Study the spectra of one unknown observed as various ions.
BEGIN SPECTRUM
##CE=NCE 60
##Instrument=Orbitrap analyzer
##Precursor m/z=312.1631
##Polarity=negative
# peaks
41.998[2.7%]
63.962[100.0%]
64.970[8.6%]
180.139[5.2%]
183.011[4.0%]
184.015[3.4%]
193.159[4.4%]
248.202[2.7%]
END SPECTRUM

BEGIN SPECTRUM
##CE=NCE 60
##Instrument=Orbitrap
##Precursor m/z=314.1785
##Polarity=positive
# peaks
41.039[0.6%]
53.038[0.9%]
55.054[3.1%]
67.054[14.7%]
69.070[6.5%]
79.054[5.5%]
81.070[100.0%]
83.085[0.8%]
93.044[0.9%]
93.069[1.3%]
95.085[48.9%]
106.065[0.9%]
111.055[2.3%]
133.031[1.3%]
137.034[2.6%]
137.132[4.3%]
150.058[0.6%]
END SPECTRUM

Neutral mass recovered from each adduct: 313.1704 from 312.1631 as [M-H]-; 313.1712 from 314.1785 as [M+H]+.
{"formula": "C16H27NO3S", "fragments": "from the [M+H]+ precursor, 95.085 C7H11+; 81.070 C6H9+; 79.054 C6H7+; 69.070 C5H9+; 67.054 C5H7+", "smiles": "C12CCCCC1CC(C(=O)NC1CCS(=O)(=O)CC1)CC2"}
